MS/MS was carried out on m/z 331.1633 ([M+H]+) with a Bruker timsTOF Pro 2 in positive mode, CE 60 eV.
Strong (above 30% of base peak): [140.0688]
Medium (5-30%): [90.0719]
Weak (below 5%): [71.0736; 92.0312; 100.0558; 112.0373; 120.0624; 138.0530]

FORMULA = C16H21F3N2O2
SMILES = CC(C(=O)N1Cc2ccccc2OCC1C)N(C)CC(F)(F)F
